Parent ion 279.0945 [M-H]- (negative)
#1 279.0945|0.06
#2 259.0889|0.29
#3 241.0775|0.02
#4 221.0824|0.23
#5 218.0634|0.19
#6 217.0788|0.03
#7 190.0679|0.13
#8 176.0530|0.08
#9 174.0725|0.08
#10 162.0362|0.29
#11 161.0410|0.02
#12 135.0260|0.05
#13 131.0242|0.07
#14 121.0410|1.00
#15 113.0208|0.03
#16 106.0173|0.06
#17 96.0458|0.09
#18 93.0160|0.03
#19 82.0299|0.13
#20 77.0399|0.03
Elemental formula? C14H14F2N2O2. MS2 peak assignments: 259.0889 C14H12FN2O2-, 162.0362 C9H5FNO-, 131.0242 C7H3N2O-, 121.0410 C6H5N2O-, 113.0208 C6H3F2-, 106.0173 C5H2N2O-, 96.0458 C5H6NO-, 82.0299 C4H4NO-. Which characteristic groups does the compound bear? amide, benzene ring, aryl fluoride. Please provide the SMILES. Cc1noc(C)c1C(=O)NC(C)c1ccc(F)cc1F. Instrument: Bruker timsTOF Pro 2. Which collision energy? 20 eV. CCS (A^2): 172.2.
